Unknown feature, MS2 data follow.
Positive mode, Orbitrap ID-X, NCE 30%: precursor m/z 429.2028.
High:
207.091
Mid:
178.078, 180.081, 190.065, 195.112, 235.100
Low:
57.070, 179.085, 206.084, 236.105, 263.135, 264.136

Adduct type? [M+H-H2O]+
Interpreted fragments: 236.105 C14H12N4+; 207.091 C14H11N2+; 195.112 C10H15N2O2+
Which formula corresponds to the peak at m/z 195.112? C10H15N2O2+
Provide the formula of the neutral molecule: C24H26N6O3
Rings/DBs: 15
Key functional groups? carboxylic acid; alcohol; benzene ring; imidazole
Top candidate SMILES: CCCc1nc(C(C)(C)O)c(C(=O)O)n1Cc1ccc(-c2ccccc2-c2nn[nH]n2)cc1
Name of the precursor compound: Olmesartan
